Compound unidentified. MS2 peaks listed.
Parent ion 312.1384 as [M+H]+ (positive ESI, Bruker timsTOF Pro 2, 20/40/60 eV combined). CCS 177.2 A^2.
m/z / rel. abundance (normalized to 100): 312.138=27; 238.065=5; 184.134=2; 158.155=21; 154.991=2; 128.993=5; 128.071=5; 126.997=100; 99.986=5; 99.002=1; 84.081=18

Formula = C14H21N3O3S
Smiles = CC(C)COC1CCN(C(=O)C(=O)Nc2nccs2)CC1
